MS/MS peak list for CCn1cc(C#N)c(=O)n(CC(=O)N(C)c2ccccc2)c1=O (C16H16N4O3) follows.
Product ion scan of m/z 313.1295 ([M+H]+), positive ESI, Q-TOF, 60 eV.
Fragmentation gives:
79.0293: 7; 80.0134: 100; 93.0585: 31; 107.0246: 25; 121.0042: 15; 122.0361: 7; 123.0193: 18; 178.0613: 5
CCS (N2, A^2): 172.3
